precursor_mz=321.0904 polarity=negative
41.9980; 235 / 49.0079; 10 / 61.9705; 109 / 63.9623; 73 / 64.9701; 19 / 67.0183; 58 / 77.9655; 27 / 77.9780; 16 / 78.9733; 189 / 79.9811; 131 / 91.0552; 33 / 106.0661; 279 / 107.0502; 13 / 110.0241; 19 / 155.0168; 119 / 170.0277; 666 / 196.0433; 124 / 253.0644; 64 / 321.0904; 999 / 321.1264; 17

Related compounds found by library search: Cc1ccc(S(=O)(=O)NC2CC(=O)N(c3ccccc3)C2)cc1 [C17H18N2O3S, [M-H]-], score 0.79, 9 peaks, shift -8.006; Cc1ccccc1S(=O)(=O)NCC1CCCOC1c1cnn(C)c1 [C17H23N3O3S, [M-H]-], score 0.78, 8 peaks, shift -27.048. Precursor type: [M-H]-. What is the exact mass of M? 322.0987. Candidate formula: C15H18N2O4S. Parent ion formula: C15H17N2O4S-. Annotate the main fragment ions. 170.0277 C7H8NO2S-; 106.0661 C7H8N-; 79.9811 H2NO2S-; 78.9733 HNO2S-; 41.9980 CNO-. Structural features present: amide; sulfonamide; benzene ring; furan. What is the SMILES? Cc1ccc(S(=O)(=O)NCCCNC(=O)c2ccco2)cc1. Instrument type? Orbitrap ID-X, MSn scans merged into one pseudo-MS2. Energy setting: stepped or merged NCE 20/40/45/60.
